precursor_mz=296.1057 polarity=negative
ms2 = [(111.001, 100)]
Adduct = [M-H]-
Candidate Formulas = C15H20ClNO3 (-0.7 ppm), C14H17F2N3S (+6.2 ppm), C10H20FN3O4S (-9.7 ppm); 32 CHNOPSFCl formulas within 10 ppm
Formula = C15H20ClNO3
Smiles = O=C(O)CCCNC1(c2ccc(Cl)cc2)CCOCC1
Name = 4-{[4-(4-chlorophenyl)oxan-4-yl]amino}butanoic acid
Instrument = Bruker timsTOF Pro 2
Collision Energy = 60 eV
Ccs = 190.6
